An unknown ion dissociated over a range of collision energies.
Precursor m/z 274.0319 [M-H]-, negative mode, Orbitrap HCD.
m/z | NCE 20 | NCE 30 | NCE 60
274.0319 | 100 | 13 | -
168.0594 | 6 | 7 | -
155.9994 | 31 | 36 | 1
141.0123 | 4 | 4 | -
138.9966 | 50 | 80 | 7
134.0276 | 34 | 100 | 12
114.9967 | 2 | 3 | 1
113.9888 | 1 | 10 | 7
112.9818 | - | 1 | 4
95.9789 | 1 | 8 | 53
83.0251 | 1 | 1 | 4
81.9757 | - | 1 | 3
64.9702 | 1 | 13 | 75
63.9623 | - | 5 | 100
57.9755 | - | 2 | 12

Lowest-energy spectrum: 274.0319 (C9H12N3O3S2-) on top. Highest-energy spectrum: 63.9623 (O2S-) on top.
Fragments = 138.9966 C5H3N2OS-; 134.0276 C4H8NO2S-; 95.9789 C3N2S-; 64.9702 HO2S-; 63.9623 O2S-; 57.9755 CNS-
Formula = C9H13N3O3S2
Smiles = C(NS(=O)(=O)c1cnc(NC(C)=O)s1)C1CC1
